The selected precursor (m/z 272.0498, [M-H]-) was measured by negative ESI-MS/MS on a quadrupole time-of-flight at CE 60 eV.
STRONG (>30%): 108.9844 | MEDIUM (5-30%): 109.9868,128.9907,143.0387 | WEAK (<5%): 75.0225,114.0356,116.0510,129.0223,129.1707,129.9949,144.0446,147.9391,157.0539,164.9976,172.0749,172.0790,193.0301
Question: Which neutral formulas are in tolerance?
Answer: C12H13ClFNO3 (+1.0 ppm), C21H7N (-2.8 ppm), C7H16ClN3O4S (+7.6 ppm), C10H10ClF2N5 (-8.1 ppm); 34 CHNOPSFCl formulas within 10 ppm
Question: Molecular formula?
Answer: C12H13ClFNO3
Question: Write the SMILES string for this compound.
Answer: C(=O)(c1ccc(Cl)c(F)c1)N(C)C(CC)C(=O)O
